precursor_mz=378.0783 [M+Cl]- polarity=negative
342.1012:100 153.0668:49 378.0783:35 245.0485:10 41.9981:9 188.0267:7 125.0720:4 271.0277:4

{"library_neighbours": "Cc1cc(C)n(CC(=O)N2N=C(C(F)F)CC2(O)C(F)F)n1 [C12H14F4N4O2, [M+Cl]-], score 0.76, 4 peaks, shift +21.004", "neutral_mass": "343.1088", "formula": "C18H18ClN3O2", "fragments": "342.1012 C18H17ClN3O2-, 245.0485 C13H10ClN2O-, 188.0267 C11H7ClN-, 153.0668 C7H9N2O2-, 41.9981 CNO-", "neutral_losses": "ClH (hydrogen chloride) to 342.1012", "smiles": "O=C(CNC(=O)c1cncc(-c2ccc(Cl)cc2)c1)NCC1CC1", "instrument": "Orbitrap ID-X, MSn scans merged into one pseudo-MS2", "collision_energy": "merged NCE 15/20/40/60"}
